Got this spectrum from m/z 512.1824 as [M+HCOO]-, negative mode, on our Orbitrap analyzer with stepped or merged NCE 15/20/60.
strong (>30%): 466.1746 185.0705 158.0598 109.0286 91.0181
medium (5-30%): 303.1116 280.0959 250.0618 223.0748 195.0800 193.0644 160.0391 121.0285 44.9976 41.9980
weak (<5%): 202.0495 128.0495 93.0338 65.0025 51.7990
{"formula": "C28H25N3O4", "smiles": "CN1C(=O)c2ccccc2C(C(=O)NCCc2c[nH]c3ccccc23)C1c1ccc2c(c1)OCO2"}
